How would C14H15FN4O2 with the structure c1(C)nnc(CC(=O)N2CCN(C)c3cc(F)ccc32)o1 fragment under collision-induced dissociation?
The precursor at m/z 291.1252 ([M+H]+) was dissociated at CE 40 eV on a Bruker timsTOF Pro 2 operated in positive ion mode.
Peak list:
> 30 %	125.035, 151.067, 152.075, 165.083, 166.090
5–30 %	82.029, 83.025, 97.041, 124.056, 137.052, 150.060
≤ 5 %	138.072, 139.068, 145.077, 164.075, 193.078
CCS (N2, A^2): 160.7
